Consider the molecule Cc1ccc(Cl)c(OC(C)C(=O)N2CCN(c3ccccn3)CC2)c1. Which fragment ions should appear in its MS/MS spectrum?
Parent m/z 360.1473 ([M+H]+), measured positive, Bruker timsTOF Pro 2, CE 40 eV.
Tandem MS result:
95.0605(16%) "C5H7N2+"
105.0700(17%) "C8H9+"
107.0606(66%) "C6H7N2+"
119.0607(100%) "C7H7N2+"
121.0762(77%) "C7H9N2+"
134.0726(11%)
141.0473(13%) "C8H10Cl+"
147.0921(23%) "C9H11N2+"
162.1028(19%) "C9H12N3+"
164.1187(15%) "C9H14N3+"
169.0421(49%) "C9H10ClO+"
